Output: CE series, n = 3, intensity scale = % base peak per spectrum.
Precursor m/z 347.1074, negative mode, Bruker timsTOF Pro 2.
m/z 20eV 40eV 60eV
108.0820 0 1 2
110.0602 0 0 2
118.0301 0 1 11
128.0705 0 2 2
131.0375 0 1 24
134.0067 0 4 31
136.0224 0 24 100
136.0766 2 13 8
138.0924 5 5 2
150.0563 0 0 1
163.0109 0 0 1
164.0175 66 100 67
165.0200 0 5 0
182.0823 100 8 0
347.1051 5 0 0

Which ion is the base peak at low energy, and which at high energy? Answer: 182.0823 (C9H12NO3-) and 136.0224 (C7H6NS-), respectively.
{"adduct": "[M-H]-", "fragments": "182.0823 C9H12NO3-; 164.0175 C8H6NOS-; 136.0766 C8H10NO-; 136.0224 C7H6NS-; 134.0067 C7H4NS-; 131.0375 C8H5NO-; 118.0301 C7H4NO-", "formula": "C17H20N2O4S", "smiles": "O=C(O)C1CCCCN1C(=O)CCN1C(=O)CSc2ccccc21"}
